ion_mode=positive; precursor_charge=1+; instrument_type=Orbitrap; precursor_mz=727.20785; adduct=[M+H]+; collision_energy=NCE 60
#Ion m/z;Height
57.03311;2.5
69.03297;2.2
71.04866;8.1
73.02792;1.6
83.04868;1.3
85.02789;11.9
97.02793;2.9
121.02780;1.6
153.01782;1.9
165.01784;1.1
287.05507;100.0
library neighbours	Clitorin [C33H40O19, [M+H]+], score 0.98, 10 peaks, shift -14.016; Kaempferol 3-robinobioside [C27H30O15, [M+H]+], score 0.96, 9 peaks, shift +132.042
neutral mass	726.2007
formula	C32H38O19
fragments	287.05507 C15H11O6+; 85.02789 C4H5O2+; 71.04866 C4H7O+
rdbe	14
np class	Shikimates and Phenylpropanoids; Flavonoids
smiles	CC1OC(OCC2OC(Oc3c(-c4ccc(O)cc4)oc4cc(O)cc(O)c4c3=O)C(OC3OCC(O)C(O)C3O)C(O)C2O)C(O)C(O)C1O
name	Camelliaside B
main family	Fabaceae
